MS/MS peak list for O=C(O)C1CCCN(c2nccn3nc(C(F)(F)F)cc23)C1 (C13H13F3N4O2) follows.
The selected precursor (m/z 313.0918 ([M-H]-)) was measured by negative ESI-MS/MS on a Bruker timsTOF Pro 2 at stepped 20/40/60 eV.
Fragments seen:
201.040 66
214.047 54
269.103 999
313.093 186
